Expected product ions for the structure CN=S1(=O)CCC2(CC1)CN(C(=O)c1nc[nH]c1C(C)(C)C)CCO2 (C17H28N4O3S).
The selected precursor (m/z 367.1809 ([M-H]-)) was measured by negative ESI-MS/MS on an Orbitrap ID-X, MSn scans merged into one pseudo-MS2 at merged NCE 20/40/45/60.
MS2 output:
large (> 30 %): 123.0928 [C7H11N2-]; 192.1143 [C10H14N3O-]; 210.1249 [C10H16N3O2-]
medium (5–30 %): 41.9984 [CNO-]; 107.0615 [C6H7N2-]; 167.0826; 367.1807 [C17H27N4O3S-]
